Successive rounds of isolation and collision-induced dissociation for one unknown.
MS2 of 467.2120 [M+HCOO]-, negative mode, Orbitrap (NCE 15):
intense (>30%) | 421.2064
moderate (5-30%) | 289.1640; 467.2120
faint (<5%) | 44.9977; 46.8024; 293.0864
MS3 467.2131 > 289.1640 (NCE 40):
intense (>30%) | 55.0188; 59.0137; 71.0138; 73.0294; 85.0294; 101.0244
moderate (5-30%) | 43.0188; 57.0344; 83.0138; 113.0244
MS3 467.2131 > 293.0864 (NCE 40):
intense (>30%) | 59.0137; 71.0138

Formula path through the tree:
C20H35O12- -(C6H10O6)-> C14H25O6-
C20H35O12- -(C9H18O3)-> C11H17O9-
Q: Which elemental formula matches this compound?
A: C19H34O10
Q: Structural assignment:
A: C=CC(CCCCC)OC1OC(COC2OCC(O)C(O)C2O)C(O)C(O)C1O
Q: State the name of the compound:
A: 1-Octen-3-yl primeveroside
Q: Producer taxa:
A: Sedum sarmentosum, Trifolium subterraneum, Trifolium resupinatum and others
